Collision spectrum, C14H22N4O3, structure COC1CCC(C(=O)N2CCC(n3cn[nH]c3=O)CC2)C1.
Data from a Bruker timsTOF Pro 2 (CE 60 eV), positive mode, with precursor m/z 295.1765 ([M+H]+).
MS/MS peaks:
+++ > 30 %: 67.0545 [C5H7+]; 84.0805 [C5H10N+]
++ 5–30 %: 65.0386 [C5H5+]; 77.0400 [C6H5+]; 94.0417 [C4H4N3+]; 109.0648 [C7H9O+]
+ ≤ 5 %: 82.0635 [C5H8N+]; 95.0494 [C6H7O+]
Ion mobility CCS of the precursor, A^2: 166.8
